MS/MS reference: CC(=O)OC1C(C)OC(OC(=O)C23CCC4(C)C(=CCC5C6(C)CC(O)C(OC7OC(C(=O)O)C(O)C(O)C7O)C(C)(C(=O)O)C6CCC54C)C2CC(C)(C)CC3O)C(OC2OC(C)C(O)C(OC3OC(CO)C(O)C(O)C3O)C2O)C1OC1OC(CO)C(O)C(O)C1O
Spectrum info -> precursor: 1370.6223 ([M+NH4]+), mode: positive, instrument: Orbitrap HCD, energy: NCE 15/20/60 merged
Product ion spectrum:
83.0488	14	C5H7O+
111.0437	34
171.0647	23
189.0758	100	C8H13O5+
239.0923	13
317.1232	31	C14H21O8+
335.1337	37	C14H23O9+
